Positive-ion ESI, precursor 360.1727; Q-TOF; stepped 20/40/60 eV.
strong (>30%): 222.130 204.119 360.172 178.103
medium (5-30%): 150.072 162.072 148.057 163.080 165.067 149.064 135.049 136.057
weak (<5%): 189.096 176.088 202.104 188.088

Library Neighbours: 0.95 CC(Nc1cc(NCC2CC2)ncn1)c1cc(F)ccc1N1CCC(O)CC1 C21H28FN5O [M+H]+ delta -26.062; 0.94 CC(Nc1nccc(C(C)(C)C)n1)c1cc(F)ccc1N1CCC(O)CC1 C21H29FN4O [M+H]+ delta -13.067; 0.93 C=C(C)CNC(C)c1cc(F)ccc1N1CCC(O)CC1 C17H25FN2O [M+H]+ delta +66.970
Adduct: [M+H]+
Neutral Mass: 359.1645
Candidate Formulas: C19H22FN3O3 (+2.5 ppm), C16H27Cl2N5 (+3.0 ppm), C17H22ClN7 (+8.1 ppm); 65 CHNOPSFCl formulas within 10 ppm
Formula: C19H22FN3O3
Fragments: 222.130 C13H17FNO+, 204.119 C13H15FN+, 178.103 C11H13FN+, 163.080 C10H10FN+, 162.072 C10H9FN+, 150.072 C9H9FN+, 149.064 C9H8FN+, 148.057 C9H7FN+
Groups: amide, alcohol, aniline nitrogen, benzene ring, pyridine, piperidine, aryl fluoride
Smiles: CC(NC(=O)c1ncccc1O)c1cc(F)ccc1N1CCC(O)CC1
